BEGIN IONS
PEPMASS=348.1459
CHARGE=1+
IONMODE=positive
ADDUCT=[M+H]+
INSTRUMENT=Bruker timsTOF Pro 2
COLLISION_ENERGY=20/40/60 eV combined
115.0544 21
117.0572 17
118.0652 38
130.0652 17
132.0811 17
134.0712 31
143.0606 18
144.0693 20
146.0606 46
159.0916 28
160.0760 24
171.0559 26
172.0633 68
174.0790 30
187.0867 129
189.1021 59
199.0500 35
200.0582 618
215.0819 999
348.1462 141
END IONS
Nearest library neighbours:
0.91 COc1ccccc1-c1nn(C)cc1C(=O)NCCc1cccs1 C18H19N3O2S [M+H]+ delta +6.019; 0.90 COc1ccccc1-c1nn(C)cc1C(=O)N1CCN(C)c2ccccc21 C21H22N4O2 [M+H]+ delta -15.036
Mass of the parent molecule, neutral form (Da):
347.1382
Best-fit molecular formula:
C19H17N5O2
What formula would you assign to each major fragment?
215.0819 C12H11N2O2+, 189.1021 C11H13N2O+, 187.0867 C11H11N2O+
Q: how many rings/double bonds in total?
14
Putative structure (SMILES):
COc1ccccc1-c1nn(C)cc1C(=O)Nc1cccc2cn[nH]c12
